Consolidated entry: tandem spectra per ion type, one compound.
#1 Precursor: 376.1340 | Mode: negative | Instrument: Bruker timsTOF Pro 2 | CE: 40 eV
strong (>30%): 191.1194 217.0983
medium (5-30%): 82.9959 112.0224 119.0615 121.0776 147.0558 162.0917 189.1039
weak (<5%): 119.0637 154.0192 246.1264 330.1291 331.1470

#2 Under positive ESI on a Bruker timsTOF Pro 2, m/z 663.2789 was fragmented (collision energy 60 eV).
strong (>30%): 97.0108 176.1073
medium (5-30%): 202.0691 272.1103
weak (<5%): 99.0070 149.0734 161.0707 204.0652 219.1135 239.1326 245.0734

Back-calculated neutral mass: 331.1358 from 376.1340 as [M+HCOO]-, 331.1358 from 663.2789 as [2M+H]+.
{"formula": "C17H21N3O2S", "fragments": "from the [2M+H]+ precursor, 219.1135 C12H15N2O2+; 176.1073 C11H14NO+; 97.0108 C5H5S+", "smiles": "CCCC(=O)Nc1cccc(CNC(=O)NCc2cccs2)c1", "name": "N-{3-[({[(thiophen-2-yl)methyl]carbamoyl}amino)methyl]phenyl}butanamide"}
